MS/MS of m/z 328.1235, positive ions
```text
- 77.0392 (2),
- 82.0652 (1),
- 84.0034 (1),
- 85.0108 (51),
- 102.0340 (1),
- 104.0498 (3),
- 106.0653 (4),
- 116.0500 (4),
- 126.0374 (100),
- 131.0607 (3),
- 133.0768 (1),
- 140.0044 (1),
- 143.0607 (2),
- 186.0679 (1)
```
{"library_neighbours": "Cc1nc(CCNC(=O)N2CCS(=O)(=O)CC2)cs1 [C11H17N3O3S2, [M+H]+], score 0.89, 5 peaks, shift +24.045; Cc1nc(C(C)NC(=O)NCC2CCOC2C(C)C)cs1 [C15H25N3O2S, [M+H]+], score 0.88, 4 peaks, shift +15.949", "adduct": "[M+H]+", "formula": "C16H17N5OS", "fragments": "126.0374 C6H8NS+", "name": "1-[1-(2-methyl-1,3-thiazol-4-yl)ethyl]-3-(1-phenyl-1H-pyrazol-4-yl)urea", "smiles": "Cc1nc(C(C)NC(=O)Nc2cnn(-c3ccccc3)c2)cs1", "instrument": "Bruker timsTOF Pro 2", "collision_energy": "60 eV", "ccs": "182.6"}
